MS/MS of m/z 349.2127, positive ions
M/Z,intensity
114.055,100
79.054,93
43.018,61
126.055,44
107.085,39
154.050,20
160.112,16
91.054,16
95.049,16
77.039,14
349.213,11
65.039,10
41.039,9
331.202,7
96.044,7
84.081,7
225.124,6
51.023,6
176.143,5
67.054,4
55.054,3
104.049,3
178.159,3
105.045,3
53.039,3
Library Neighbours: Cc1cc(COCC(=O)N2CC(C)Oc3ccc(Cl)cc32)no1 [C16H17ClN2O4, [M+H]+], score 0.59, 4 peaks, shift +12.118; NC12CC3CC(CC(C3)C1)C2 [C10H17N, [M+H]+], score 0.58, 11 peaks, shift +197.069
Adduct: [M+H]+
Candidate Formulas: C12H28N8O2S (-0.5 ppm), C19H28N2O4 (+1.5 ppm), C17H30F2N2OS (+2.1 ppm), C13H29N6O3P (+4.4 ppm); 14 CHNOPSFCl formulas within 5 ppm
Formula: C19H28N2O4
Precursor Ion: C19H29N2O4+
Smiles: Cc1cc(COCC(=O)N2CC(C)(C)OC3(CC4CCC3C4)C2)no1
Instrument: Orbitrap ID-X, MSn scans merged into one pseudo-MS2
Collision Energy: merged NCE 20/30/40/60
